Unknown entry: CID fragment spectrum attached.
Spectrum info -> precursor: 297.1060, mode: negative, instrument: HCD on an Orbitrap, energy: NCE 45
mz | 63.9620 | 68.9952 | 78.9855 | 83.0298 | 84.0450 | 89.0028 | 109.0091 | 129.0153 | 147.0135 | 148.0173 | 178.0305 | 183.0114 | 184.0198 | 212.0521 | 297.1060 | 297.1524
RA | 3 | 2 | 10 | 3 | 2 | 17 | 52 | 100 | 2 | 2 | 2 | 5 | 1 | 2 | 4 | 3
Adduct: [M-H]-
Fragments: 129.0153 C6H3F2O-, 109.0091 C6H2FO-, 89.0028 C6HO-
Formula: C14H16F2N2O3
Rdbe: 7
Smiles: CC(CN1CCCC1=O)NC(=O)c1c(F)ccc(O)c1F
